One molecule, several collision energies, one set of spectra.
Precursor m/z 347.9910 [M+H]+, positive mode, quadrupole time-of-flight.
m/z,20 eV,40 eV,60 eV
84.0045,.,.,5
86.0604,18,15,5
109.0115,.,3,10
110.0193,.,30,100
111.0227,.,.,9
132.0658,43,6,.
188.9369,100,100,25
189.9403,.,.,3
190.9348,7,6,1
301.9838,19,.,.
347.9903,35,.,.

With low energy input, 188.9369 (C6H6BrS+) is the prominent product ion; with high energy input, 110.0193 (C6H6S+) is.
1. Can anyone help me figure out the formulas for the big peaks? 301.9838 C11H13BrNO2S+, 188.9369 C6H6BrS+, 132.0658 C5H10NO3+, 110.0193 C6H6S+, 109.0115 C6H5S+, 86.0604 C4H8NO+
2. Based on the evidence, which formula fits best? C12H14BrNO4S
3. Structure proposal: CC(C(=O)N1CCOC(C(=O)O)C1)c1ccc(Br)s1
